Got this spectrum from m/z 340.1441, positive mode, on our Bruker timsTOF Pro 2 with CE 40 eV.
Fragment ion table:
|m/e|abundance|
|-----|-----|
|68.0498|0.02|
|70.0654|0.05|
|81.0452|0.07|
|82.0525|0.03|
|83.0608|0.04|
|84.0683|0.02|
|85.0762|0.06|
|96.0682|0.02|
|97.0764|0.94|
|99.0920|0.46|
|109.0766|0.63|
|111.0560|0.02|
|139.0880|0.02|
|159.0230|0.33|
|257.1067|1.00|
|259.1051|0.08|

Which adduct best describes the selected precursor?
[M+H]+
Determine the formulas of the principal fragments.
257.1067 C10H17N4O2S+; 109.0766 C6H9N2+; 99.0920 C5H11N2+; 97.0764 C5H9N2+; 85.0762 C4H9N2+; 83.0608 C4H7N2+; 81.0452 C4H5N2+; 70.0654 C4H8N+
Loss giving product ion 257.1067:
C4H5NO
Proposed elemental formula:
C14H21N5O3S
Q: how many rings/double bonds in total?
7
What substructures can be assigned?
amide, tertiary amine, sulfonamide, piperazine, pyrazole, alkyne
Give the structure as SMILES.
C#CCNC(=O)CN1CCN(S(=O)(=O)c2cnn(CC)c2)CC1
